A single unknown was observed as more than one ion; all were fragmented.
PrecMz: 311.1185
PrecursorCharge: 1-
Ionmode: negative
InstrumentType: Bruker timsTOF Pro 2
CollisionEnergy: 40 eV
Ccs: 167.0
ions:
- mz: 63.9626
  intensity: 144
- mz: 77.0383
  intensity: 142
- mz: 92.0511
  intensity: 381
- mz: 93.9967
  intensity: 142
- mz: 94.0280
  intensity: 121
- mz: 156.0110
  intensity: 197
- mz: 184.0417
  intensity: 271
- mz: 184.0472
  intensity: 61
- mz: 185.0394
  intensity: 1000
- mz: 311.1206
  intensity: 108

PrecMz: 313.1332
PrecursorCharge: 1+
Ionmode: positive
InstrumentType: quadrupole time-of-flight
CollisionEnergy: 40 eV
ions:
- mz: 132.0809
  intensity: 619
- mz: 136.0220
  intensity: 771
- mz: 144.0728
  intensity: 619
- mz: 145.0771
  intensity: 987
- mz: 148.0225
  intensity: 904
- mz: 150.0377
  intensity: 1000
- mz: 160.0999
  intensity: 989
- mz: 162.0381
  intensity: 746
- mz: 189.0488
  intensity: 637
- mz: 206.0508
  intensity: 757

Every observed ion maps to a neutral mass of 312.1258 from 311.1185 as [M-H]-; 312.1259 from 313.1332 as [M+H]+.
{"formula": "C13H20N4O3S", "fragments": "from the [M-H]- precursor, 185.0394 C7H9N2O2S-, 93.9967 CH4NO2S-, 92.0511 C6H6N-, 77.0383 C6H5-, 63.9626 O2S-", "smiles": "CNS(=O)(=O)c1ccccc1N1CCN(CC(N)=O)CC1"}
